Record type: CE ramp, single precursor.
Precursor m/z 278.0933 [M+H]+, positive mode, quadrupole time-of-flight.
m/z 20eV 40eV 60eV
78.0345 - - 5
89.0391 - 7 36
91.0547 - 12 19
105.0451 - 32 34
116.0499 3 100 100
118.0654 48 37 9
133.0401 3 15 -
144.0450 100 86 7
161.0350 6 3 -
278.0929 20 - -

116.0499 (C8H6N+) becomes the base peak at high energy, while 144.0450 (C9H6NO+) holds that role at low energy.
1. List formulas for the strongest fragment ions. 144.0450 C9H6NO+, 133.0401 C7H5N2O+, 118.0654 C8H8N+, 116.0499 C8H6N+, 105.0451 C6H5N2+
2. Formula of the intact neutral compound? C16H11N3O2
3. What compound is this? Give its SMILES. N#Cc1ccc(O)c(NC(=O)c2ccc3[nH]ccc3c2)c1
4. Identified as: N-(5-cyano-2-hydroxyphenyl)-1H-indole-5-carboxamide
